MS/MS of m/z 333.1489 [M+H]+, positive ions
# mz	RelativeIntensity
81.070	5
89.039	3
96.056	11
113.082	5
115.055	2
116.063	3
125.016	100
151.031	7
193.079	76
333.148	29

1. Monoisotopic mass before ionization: 332.1404
2. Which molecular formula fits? C17H21ClN4O
3. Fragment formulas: 193.079 C12H14Cl+, 151.031 C9H8Cl+, 125.016 C7H6Cl+, 113.082 C4H9N4+, 96.056 C4H6N3+
4. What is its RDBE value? 9
5. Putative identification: 1-(3-chlorophenyl)-N-[1-(1H-1,2,4-triazol-3-yl)ethyl]cyclohexane-1-carboxamide
6. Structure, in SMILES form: CC(NC(=O)C1(c2cccc(Cl)c2)CCCCC1)c1nc[nH]n1
7. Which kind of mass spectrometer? Bruker timsTOF Pro 2
8. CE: stepped 20/40/60 eV
9. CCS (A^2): 181.3
